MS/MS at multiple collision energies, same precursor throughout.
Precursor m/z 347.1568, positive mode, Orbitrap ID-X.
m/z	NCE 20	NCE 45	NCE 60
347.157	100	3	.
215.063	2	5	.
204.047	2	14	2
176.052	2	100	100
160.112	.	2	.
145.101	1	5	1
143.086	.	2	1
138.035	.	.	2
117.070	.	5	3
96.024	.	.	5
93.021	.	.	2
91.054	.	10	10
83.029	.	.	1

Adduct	[M+H]+
Fragments	91.054 C7H7+
Formula	C19H20F2N2O2
Smiles	O=C(c1cc(OCC(F)F)ccn1)N1CCC(Cc2ccccc2)C1
